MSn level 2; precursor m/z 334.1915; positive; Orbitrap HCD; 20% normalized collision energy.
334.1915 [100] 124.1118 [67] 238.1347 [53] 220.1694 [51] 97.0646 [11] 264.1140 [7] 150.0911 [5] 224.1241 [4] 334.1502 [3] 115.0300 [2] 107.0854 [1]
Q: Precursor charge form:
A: [M+H]+
Q: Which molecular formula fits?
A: C18H24FN3O2
Q: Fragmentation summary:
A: 238.1347 C12H17FN3O+; 220.1694 C14H22NO+; 124.1118 C8H14N+
Q: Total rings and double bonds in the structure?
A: 8
Q: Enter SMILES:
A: CC1(C)CC1C(=O)N1CC2CCCC2(COc2ncc(F)cn2)C1
